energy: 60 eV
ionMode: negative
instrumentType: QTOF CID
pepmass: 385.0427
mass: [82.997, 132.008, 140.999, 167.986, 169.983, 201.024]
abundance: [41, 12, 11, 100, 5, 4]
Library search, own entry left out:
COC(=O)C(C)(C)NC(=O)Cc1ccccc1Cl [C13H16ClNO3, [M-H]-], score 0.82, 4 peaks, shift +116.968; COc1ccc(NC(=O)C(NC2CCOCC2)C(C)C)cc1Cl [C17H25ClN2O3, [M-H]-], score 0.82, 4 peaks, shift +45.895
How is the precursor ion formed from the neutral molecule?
[M-H]-
Formula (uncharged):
C19H15ClN2O3S
Present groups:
amide; methoxy; benzene ring; thiophene; aryl chloride
SMILES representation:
COc1ccc(Cl)cc1NC(=O)c1ccc(NC(=O)c2cccs2)cc1
